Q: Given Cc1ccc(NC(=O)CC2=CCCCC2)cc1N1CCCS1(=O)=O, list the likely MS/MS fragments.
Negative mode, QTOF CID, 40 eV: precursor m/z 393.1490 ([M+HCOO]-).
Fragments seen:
+++ above 30% of base peak: m/z 255.1507 347.1451
++ 5-30%: m/z 283.1815
+ below 5%: m/z 161.1087 187.0858
CCS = 197.0
